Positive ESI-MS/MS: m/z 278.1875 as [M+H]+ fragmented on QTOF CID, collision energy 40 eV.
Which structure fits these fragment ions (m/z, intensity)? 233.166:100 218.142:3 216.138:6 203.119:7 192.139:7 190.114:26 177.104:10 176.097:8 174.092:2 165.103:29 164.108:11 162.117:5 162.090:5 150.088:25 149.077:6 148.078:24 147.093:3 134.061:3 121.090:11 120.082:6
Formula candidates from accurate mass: C15H23N3O2 (+4.3 ppm), C10H21F2N7 (-8.8 ppm), C8H20FN9O (+9.9 ppm); 9 CHNOPSFCl formulas within 10 ppm
Molecular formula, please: C15H23N3O2
Which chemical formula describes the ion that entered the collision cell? C15H24N3O2+
Fragmentation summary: 233.166 C14H21N2O+, 177.104 C10H13N2O+, 165.103 C9H13N2O+, 148.078 C9H10NO+, 121.090 C8H11N+
Which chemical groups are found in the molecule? amide, pyridine
Structure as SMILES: CC(C)c1ccc(C(=O)NC(C(N)=O)C(C)(C)C)cn1
